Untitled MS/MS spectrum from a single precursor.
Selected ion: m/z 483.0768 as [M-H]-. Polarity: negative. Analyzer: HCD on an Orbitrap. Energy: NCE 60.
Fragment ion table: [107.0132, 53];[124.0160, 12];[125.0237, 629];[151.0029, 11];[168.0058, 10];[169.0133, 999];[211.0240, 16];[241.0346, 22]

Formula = C20H20O14
Smiles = O=C(OCC1OC(O)C(O)(COC(=O)c2cc(O)c(O)c(O)c2)C1O)c1cc(O)c(O)c(O)c1
Name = Hamamelitannin
